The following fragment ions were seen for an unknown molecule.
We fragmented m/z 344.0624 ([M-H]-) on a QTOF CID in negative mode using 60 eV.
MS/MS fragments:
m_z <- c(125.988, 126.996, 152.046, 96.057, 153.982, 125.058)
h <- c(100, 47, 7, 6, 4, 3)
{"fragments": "152.046 C6H6N3O2-; 126.996 C6H4ClO-; 96.057 C4H6N3-", "formula": "C14H14ClF2N3O3", "rdbe": "8", "groups": "amide; methoxy; benzene ring; pyrazole; aryl chloride", "smiles": "COc1c(NC(=O)c2cc(Cl)ccc2OC(F)F)c(C)nn1C"}
